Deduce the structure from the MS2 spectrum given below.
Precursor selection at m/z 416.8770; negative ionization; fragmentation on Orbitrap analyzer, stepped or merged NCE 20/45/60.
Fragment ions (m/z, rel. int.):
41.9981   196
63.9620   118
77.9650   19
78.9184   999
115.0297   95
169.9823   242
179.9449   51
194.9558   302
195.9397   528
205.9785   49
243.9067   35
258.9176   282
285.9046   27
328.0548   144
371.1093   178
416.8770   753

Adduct [M-H]- -> M = 416.8770 + 1.0073 = 417.8843 Da
Allowing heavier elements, C13H8BrClN2O3S2 fits at -1.3 ppm (RDBE 10).
Observed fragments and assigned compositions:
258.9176 C7H4BrN2O2S-, loss of C6H3ClOS
243.9067 C7H3BrNO2S-, loss of C6H4ClNOS
205.9785 C8H2N2O3S-, loss of C5H5BrClS
179.9449 C7H3BrN-, loss of C6H4ClNO3S2
78.9184 Br-, loss of C13H7ClN2O3S2; bromide
63.9620 O2S-, loss of C13H7BrClN2OS
41.9981 CNO-, loss of C12H7BrClNO2S2; cyanate
Interpreted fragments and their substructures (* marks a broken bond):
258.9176 *NS(=O)(=O)c1cc(Br)cc(C#N)c1
243.9067 *S(=O)(=O)c1cc(Br)cc(C#N)c1
205.9785 *C(=O)NS(=O)(=O)c1cc(*)cc(C#N)c1
179.9449 *c1cc(Br)cc(C#N)c1
Pretty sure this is N#Cc1cc(Br)cc(S(=O)(=O)NC(=O)Cc2ccc(Cl)s2)c1 - formula checks out as C13H8BrClN2O3S2.
